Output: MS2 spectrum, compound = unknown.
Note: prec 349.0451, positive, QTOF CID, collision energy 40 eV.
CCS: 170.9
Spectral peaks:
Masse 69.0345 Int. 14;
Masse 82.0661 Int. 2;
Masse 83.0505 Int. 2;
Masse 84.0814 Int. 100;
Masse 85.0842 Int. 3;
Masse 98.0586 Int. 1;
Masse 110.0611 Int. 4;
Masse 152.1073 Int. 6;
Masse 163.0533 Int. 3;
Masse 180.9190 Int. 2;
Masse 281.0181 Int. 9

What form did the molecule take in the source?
[M+H]+
Top-ranked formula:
C13H17ClN2O3S2
SMILES:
O=C(C1CC1)N1CCC(NS(=O)(=O)c2sccc2Cl)CC1
Best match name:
3-chloro-N-(1-cyclopropanecarbonylpiperidin-4-yl)thiophene-2-sulfonamide
